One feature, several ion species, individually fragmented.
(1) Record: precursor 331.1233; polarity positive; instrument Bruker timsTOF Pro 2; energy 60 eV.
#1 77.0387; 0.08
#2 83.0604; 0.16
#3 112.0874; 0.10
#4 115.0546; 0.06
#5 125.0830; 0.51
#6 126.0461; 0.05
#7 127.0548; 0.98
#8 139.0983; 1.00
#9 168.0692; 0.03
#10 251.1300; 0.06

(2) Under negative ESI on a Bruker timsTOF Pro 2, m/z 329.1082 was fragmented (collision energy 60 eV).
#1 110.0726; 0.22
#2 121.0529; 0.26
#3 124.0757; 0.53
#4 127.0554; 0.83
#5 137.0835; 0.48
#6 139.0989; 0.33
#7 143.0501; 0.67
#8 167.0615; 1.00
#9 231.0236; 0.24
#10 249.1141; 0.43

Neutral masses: 330.1160 from 331.1233 as [M+H]+, 330.1155 from 329.1082 as [M-H]-.
{"formula": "C16H18N4O2S", "fragments": "from the [M+H]+ precursor, 139.0983 C6H11N4+; 127.0548 C10H7+; 125.0830 C5H9N4+; 112.0874 C5H10N3+; 77.0387 C6H5+", "smiles": "CC(C)c1nc(NS(=O)(=O)c2cccc3ccccc23)n(C)n1"}
